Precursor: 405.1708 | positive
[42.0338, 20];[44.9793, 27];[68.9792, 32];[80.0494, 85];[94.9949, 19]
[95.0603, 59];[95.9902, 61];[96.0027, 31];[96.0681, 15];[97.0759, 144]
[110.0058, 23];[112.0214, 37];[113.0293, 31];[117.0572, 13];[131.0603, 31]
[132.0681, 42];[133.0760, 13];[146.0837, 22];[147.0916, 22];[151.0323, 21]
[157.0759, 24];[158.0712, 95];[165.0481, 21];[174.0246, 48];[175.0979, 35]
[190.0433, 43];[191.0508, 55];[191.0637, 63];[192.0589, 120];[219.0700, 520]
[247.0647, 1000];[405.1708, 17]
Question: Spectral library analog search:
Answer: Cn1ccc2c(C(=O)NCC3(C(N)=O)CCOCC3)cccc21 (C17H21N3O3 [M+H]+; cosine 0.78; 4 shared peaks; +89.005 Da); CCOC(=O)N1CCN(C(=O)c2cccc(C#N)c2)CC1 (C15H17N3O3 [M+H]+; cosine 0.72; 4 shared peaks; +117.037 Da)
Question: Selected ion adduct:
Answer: [M+H]+
Question: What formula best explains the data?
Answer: C18H24N6O3S
Question: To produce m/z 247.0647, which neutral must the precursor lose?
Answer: C7H14N2O2
Question: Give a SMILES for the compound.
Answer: O=C(OCC)N1CCN(C(=O)CSc2ccc(-n3nc(C)cc3C)nn2)CC1
Question: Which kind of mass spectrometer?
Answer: Orbitrap ID-X, MSn scans merged into one pseudo-MS2
Question: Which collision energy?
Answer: NCE 15/20/40/60 merged
